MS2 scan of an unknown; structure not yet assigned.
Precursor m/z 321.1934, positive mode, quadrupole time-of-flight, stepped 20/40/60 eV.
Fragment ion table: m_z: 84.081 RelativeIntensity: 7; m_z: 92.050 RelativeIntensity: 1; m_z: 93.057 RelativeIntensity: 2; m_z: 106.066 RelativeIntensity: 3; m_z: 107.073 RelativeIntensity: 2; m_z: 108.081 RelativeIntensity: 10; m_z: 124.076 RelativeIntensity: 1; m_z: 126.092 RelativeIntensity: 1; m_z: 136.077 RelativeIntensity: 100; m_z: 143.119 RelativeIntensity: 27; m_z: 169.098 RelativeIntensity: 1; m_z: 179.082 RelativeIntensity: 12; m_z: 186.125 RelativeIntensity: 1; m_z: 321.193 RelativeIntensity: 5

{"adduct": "[M+H]+", "formula": "C16H24N4O3", "name": "N-[(1,6-dimethyl-2-oxo-1,2-dihydropyridin-3-yl)methyl]-3-acetamidopiperidine-1-carboxamide", "smiles": "CC(=O)NC1CCCN(C(=O)NCc2ccc(C)n(C)c2=O)C1"}
